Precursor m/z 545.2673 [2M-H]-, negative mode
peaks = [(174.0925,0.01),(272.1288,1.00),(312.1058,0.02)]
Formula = C16H19NO3
Fragments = 272.1288 C16H18NO3-
Groups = carboxylic acid, amide, benzene ring, pyrrolidine
Smiles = O=C(O)C1CCN(C(=O)c2ccc3c(c2)CCCC3)C1
Instrument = Bruker timsTOF Pro 2
Collision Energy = 20 eV
Ccs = 280.3
